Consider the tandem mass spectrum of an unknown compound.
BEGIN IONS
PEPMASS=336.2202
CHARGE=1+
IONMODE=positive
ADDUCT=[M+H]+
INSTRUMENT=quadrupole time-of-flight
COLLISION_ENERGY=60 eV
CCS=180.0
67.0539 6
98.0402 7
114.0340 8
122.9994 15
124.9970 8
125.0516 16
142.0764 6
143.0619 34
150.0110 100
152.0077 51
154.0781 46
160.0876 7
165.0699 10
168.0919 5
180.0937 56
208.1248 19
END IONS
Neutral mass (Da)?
335.2121
What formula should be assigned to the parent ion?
C17H27FN5O+
Annotate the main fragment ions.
208.1248 C11H15FN3+; 180.0937 C9H11FN3+; 168.0919 C8H11FN3+; 154.0781 C7H9FN3+; 142.0764 C6H9FN3+; 125.0516 C6H6FN2+; 67.0539 C5H7+
State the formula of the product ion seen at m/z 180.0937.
C9H11FN3+
The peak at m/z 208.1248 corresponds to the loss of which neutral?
C6H12N2O
What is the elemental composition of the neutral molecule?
C17H26FN5O
Degrees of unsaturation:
7
Groups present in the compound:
amide; tertiary amine; piperidine; piperazine; pyrimidine; aryl fluoride
Structure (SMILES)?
C1CC(C(=O)N2CCN(C)CC2)CN(c2ncnc(CC)c2F)C1
